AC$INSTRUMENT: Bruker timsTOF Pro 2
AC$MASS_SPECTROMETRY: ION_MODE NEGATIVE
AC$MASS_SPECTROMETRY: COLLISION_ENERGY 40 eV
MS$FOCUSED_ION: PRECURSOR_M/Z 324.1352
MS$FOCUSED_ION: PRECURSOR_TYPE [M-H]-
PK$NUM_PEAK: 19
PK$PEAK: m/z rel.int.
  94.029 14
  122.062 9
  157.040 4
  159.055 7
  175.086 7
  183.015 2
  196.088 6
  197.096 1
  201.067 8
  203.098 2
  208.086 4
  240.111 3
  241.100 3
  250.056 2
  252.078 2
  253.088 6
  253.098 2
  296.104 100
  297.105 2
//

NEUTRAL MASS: 325.1426
CANDIDATE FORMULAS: C18H19N3O3 (-0.5 ppm), C9H21FN7O3P (-0.8 ppm), C11H16FN9O2 (+4.2 ppm), C15H26ClF2NS (-5.5 ppm), C12H24ClN3O5 (+6.2 ppm); 38 CHNOPSFCl formulas within 10 ppm
FORMULA: C18H19N3O3
SMILES: CC(=O)N1CCc2cc(NC(=O)c3coc(C4CCC4)n3)ccc21
NAME: N-(1-acetyl-2,3-dihydro-1H-indol-5-yl)-2-cyclobutyl-1,3-oxazole-4-carboxamide
